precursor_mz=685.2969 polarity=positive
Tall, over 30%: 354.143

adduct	[2M+Na]+
neutral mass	331.1532
formula	C17H21N3O4
fragments	354.143 C17H21N3NaO4+
instrument	Bruker timsTOF Pro 2
collision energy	20 eV
ccs	246.7
